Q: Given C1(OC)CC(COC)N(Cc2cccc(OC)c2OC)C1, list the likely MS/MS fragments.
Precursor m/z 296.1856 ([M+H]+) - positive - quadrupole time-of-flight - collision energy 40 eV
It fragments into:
m/z 91.055  14 | 121.065  2 | 123.081  2 | 135.045  13 | 136.052  100 | 151.076  6
